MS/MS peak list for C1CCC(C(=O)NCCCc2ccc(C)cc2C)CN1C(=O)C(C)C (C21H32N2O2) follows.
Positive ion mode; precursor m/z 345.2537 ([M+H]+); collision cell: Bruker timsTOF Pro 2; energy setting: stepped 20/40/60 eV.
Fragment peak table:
  (345.2548,100) (C21H33N2O2+)
  (84.0811,54) (C5H10N+)
  (112.0762,39) (C6H10NO+)
  (119.0861,35) (C9H11+)
  (275.2124,32) (C17H27N2O+)
  (182.1184,16) (C10H16NO2+)
  (164.1439,15) (C11H18N+)
  (147.1172,11) (C11H15+)
Collision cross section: 184.2
